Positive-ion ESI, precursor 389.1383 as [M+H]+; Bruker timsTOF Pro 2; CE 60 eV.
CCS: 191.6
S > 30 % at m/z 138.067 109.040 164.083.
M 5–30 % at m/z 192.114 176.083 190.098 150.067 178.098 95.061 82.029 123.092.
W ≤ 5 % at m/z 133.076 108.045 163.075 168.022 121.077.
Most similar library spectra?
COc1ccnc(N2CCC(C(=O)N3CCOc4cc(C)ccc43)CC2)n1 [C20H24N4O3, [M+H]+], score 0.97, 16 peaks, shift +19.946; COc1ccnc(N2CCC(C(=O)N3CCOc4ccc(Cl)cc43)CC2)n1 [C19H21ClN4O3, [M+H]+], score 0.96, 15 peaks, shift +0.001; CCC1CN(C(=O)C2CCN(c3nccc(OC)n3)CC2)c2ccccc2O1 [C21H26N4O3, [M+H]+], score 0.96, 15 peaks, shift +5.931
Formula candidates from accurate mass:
C19H21ClN4O3 (+2.1 ppm), C11H26FN6O2PS2 (+7.7 ppm), C16H23Cl2FN6 (-9.0 ppm); 139 CHNOPSFCl formulas within 10 ppm
Candidate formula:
C19H21ClN4O3
Molecular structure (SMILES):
COc1ccnc(N2CCC(C(=O)N3CCOc4c(Cl)cccc43)CC2)n1
